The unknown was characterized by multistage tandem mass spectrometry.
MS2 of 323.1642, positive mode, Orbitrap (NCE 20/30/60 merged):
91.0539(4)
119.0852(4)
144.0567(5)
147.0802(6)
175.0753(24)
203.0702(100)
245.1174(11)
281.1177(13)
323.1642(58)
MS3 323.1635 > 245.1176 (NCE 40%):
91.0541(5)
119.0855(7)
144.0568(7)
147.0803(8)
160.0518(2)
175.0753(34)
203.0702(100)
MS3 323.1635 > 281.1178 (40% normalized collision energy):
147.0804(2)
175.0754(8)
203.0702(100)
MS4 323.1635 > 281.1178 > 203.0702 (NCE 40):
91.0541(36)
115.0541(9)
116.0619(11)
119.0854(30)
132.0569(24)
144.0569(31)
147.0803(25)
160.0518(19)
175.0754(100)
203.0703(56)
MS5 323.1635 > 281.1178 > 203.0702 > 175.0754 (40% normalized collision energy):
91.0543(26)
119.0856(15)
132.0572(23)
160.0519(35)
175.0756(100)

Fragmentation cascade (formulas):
C21H23O3+ -(C6H6)-> C15H17O3+
C21H23O3+ -(C3H6)-> C18H17O3+ -(C6H6)-> C12H11O3+ -(CO)-> C11H11O2+
Question: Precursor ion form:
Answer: [M+H]+
Question: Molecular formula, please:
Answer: C21H22O3
Question: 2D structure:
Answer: Cc1c(Cc2ccccc2)c(=O)oc2c(C)c(OC(C)C)ccc12
